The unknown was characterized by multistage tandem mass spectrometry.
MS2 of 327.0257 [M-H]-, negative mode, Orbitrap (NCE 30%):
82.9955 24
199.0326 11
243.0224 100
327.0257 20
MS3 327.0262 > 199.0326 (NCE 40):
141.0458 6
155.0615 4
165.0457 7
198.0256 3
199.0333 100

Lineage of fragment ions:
C16H11N2O2S2- -(C5H4O2S)-> C11H7N2S-
{"formula": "C16H12N2O2S2", "smiles": "O=C(Nc1ccccc1NC(=O)c1cccs1)c1cccs1", "name": "N-{2-[(2-thienylcarbonyl)amino]phenyl}-2-thiophenecarboxamide"}
